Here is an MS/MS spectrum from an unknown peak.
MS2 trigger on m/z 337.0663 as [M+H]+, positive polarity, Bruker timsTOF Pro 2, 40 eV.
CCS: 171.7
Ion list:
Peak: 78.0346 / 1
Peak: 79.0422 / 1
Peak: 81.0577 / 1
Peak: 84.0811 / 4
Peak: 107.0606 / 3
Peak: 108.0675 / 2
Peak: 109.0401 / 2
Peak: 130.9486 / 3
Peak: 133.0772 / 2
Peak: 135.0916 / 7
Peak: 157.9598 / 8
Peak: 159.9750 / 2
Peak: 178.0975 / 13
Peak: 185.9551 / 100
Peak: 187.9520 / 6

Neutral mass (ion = [M+H]+): 337.0663 - 1.0073 = 336.0590 Da.
The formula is C14H17BrN4O (+1.3 ppm, RDBE 8).
Given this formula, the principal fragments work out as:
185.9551 C6H5BrNO+, loss of C8H13N3
178.0975 C9H12N3O+, loss of C5H6BrN
157.9598 C5H5BrN+, loss of C9H13N3O
135.0916 C8H11N2+, loss of C6H7BrN2O
84.0811 C5H10N+, loss of C9H8BrN3O; tetrahydropyridinium (piperidine type)
The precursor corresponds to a C14H17BrN4O species with structure C(=O)(c1cc(Br)cn1C)N1CCCCC1c1ncc[nH]1.
Stereochemistry: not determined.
